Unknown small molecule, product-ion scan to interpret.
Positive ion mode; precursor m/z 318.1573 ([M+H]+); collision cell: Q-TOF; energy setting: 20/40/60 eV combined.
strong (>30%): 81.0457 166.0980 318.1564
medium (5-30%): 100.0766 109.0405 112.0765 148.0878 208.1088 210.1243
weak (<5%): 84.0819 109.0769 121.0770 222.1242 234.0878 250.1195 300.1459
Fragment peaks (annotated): 210.1243 C10H16N3O2+; 208.1088 C10H14N3O2+; 166.0980 C8H12N3O+; 112.0765 C6H10NO+; 81.0457 C4H5N2+
Deduce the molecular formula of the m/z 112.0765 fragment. C6H10NO+
Precursor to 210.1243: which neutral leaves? C5H4N2O
Hallmark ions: 100.0766 = methylene-morpholinium
Which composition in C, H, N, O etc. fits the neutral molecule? C15H19N5O3
Which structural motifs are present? amide, morpholine, pyrazole
What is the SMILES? n1(CC(=O)N2CC(C)OC(c3nc(C4CC4)no3)C2)cccn1
